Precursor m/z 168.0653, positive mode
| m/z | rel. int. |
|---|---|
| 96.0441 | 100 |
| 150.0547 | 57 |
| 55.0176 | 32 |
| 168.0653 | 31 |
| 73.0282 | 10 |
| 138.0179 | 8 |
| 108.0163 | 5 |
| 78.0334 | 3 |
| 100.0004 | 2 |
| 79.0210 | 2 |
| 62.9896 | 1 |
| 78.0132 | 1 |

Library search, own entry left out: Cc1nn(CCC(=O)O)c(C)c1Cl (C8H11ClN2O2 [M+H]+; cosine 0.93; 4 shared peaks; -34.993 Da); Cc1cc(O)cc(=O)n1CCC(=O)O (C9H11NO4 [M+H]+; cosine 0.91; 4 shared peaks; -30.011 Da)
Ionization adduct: [M+H]+
Monoisotopic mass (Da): 167.0582
Suggest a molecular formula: C8H9NO3
Structure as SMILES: c1cccc(=O)n1CCC(=O)O
MS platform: Orbitrap ID-X
Collision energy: merged NCE 15/20/60
